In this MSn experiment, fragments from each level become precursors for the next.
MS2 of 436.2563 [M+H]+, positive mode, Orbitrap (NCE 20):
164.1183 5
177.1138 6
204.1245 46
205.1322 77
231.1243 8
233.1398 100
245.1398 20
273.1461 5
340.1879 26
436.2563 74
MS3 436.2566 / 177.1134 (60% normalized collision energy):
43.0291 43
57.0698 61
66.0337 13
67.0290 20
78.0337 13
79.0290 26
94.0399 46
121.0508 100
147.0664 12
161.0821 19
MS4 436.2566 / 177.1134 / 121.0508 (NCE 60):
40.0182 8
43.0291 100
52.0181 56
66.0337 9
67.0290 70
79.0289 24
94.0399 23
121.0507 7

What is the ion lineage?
C22H30N9O+, minus C13H17N5O gives C9H13N4+, minus C4H8 gives C5H5N4+
FORMULA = C22H29N9O
SMILES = CN(C(=O)c1ccc(N2CCCC2)nn1)C1CN(c2ccc3nnc(C(C)(C)C)n3n2)C1
